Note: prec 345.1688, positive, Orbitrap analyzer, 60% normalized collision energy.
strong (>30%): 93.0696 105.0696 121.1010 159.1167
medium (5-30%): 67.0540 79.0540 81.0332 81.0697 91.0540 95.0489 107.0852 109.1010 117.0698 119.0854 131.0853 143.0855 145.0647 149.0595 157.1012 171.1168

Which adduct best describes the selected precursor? [M+H]+. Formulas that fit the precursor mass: C21H25FOS (+1.5 ppm), C20H24O5 (-2.5 ppm), C11H26F2N6S2 (-3.8 ppm), C18H23F3O3 (+4.6 ppm); 26 CHNOPSFCl formulas within 5 ppm. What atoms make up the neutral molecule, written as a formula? C20H24O5. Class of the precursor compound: Organoheterocyclic compounds > Lactones > Delta valerolactones. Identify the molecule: Isochiliolide lactone. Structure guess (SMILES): CC1CCC2(C)C3(C)CCC2(OC3=O)C12CC(c1ccoc1)OC2=O. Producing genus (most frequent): Conyza.
